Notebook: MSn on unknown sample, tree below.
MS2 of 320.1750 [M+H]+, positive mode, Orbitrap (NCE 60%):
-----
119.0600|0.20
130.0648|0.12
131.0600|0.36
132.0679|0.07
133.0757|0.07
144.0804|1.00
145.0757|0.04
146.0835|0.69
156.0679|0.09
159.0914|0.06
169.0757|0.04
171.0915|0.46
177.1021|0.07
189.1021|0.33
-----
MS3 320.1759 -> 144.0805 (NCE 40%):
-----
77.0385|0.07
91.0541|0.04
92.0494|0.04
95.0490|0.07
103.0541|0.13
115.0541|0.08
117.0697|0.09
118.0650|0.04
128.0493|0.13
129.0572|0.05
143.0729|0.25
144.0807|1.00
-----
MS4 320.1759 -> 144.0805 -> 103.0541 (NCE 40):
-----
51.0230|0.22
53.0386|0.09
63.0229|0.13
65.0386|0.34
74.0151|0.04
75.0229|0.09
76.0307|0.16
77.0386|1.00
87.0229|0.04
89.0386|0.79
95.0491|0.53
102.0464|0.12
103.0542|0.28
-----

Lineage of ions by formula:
C20H22N3O+ -(C10H12N2O)-> C10H10N+ -(C2H3N)-> C8H7+
{"formula": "C20H21N3O", "smiles": "Cc1[nH]c2ccccc2c1Cc1nc2ccccc2n1CC(C)O"}
